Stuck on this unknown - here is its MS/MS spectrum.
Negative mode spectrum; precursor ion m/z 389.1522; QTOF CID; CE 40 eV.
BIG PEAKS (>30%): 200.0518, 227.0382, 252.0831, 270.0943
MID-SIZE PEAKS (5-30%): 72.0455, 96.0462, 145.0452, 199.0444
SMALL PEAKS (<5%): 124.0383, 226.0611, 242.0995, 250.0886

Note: [M+HCOO]- assumed; M = 389.1522 - 44.9982 = 344.1540 Da.
Accurate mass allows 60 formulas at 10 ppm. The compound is C19H21FN2O3 (+1.1 ppm, 10 rings plus double bonds).
Can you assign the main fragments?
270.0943 C16H13FNO2-, loss of C4H9NO3
252.0831 C16H11FNO-, loss of C4H11NO4
200.0518 C12H7FNO-, loss of C8H15NO4
145.0452 C10H6F-, loss of C10H16N2O5
72.0455 C3H6NO-, loss of C17H16FNO4
Here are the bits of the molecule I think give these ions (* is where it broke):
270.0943 *C1(O)CCCN(C(=O)c2ccc(F)c3ccccc23)C1
252.0831 *C1(*)CCCN(C(=O)c2ccc(F)c3ccccc23)C1
145.0452 *c1ccc(F)c2ccccc12
72.0455 *CC(=O)NC
Best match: 2-[1-(4-fluoronaphthalene-1-carbonyl)-3-hydroxypiperidin-3-yl]-N-methylacetamide (C19H21FN2O3), SMILES CNC(=O)CC1(O)CCCN(C(=O)c2ccc(F)c3ccccc23)C1
